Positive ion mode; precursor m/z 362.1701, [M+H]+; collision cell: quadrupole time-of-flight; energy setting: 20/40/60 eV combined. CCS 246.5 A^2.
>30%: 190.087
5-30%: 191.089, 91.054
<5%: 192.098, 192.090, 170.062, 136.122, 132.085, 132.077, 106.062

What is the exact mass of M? 361.1638
Which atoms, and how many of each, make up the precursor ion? C18H24N3O5+
Q: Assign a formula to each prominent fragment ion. 190.087 C11H12NO2+
m/z 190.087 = C11H12NO2+
The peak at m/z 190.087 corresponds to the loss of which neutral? C7H12N2O3
Formula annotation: C18H23N3O5
Sum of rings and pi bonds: 9
Structural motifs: ester; amide; imide; aniline nitrogen; urea; benzene ring; morpholine
Structure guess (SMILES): CC(OC(=O)c1ccc(N2CCOCC2)cc1)C(=O)NC(=O)NC1CC1
Identity: 1-[(cyclopropylcarbamoyl)amino]-1-oxopropan-2-yl 4-(morpholin-4-yl)benzoate
